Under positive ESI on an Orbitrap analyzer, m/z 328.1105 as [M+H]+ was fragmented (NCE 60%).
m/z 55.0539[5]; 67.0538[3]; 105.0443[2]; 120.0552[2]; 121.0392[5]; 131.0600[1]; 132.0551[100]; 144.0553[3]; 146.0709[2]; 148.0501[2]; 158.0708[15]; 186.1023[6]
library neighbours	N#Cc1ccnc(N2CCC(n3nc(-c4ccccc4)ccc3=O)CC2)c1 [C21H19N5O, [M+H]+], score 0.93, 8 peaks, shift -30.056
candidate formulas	C11H19ClF5NO2 (+2.4 ppm), C18H18NO3P (+2.4 ppm), C17H17N3O2S (-2.8 ppm), C11H16F3N3O5 (-3.0 ppm), C11H22ClN3O4S (+3.9 ppm); 32 CHNOPSFCl formulas within 5 ppm
formula	C17H17N3O2S
fragments	186.1023 C11H12N3+, 158.0708 C9H8N3+, 132.0551 C7H6N3+, 55.0539 C4H7+
smiles	N#Cc1cccc(N2CCC(S(=O)(=O)c3ccccc3)CC2)n1
